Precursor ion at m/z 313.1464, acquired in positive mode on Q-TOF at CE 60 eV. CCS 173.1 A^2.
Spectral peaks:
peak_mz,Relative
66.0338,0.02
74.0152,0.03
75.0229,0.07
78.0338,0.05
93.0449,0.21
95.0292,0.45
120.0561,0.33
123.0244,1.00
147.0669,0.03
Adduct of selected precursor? [M+H]+
What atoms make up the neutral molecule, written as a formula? C17H17FN4O
Identify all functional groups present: amide; benzene ring; pyridine; aryl fluoride
SMILES: CC(C)C(NC(=O)c1ccccc1F)c1nnc2ccccn12
Name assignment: 2-fluoro-N-(2-methyl-1-{[1,2,4]triazolo[4,3-a]pyridin-3-yl}propyl)benzamide
